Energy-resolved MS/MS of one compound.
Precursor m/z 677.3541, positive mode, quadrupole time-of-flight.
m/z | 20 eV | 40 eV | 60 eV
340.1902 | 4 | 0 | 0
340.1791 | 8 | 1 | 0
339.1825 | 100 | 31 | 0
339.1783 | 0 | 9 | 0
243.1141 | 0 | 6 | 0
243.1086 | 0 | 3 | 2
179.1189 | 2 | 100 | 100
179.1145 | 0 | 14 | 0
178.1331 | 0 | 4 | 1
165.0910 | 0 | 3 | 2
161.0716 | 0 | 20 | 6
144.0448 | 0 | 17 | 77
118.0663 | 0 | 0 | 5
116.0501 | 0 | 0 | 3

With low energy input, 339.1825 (C19H23N4O2+) is the prominent product ion; with high energy input, 179.1189 (C10H15N2O+) is.
1. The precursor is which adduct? [2M+H]+
2. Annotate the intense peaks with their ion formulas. 339.1825 C19H23N4O2+, 179.1189 C10H15N2O+, 161.0716 C9H9N2O+, 144.0448 C9H6NO+
3. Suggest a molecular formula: C19H22N4O2
4. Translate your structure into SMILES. CCn1cc(C2OCCCC2NC(=O)c2cccc3[nH]ccc23)cn1
